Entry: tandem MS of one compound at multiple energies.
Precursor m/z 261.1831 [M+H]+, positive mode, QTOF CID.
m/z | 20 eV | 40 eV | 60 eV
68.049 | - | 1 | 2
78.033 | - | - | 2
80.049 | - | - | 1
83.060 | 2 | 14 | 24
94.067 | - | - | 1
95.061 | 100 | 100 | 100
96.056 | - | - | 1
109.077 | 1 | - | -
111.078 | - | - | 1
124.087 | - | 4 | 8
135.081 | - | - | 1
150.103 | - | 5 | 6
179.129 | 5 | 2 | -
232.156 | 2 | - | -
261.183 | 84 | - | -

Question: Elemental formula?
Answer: C13H20N6
Question: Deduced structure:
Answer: CCc1nc2n(n1)CC(NCc1cncn1C)CC2
